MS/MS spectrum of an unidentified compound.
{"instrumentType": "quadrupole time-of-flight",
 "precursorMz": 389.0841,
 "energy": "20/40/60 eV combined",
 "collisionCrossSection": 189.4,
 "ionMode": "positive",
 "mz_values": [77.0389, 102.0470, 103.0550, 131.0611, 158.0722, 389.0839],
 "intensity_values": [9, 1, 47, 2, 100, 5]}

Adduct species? [M+H]+. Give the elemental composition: C18H17ClN4O2S. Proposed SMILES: CN(Cc1cnn(-c2ccccc2)n1)C1CS(=O)(=O)c2ccc(Cl)cc21.
